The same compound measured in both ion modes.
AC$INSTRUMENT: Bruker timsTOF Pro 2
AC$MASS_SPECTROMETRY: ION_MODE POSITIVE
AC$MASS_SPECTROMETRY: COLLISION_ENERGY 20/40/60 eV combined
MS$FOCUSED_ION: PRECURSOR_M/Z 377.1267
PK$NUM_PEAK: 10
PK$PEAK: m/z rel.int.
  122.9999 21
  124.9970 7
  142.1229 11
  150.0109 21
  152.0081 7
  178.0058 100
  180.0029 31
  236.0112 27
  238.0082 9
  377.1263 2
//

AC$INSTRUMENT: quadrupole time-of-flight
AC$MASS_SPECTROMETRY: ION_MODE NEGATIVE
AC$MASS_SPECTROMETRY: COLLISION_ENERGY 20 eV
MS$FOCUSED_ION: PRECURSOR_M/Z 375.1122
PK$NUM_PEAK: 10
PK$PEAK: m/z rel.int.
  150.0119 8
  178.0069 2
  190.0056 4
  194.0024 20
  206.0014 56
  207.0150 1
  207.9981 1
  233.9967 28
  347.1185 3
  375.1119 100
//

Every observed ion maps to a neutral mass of 376.1194 from 377.1267 as [M+H]+, 376.1195 from 375.1122 as [M-H]-.
formula: C19H21ClN2O4
fragments: from the [M-H]- precursor, 233.9967 C11H5ClNO3-; 206.0014 C10H5ClNO2-; 194.0024 C9H5ClNO2-; 190.0056 C10H5ClNO-; 150.0119 C8H5ClN-
smiles: O=C(OCC(=O)N1CCOC2CCCCC21)c1cc2cc(Cl)ccc2[nH]1
name: 2-(octahydro-2H-1,4-benzoxazin-4-yl)-2-oxoethyl 5-chloro-1H-indole-2-carboxylate
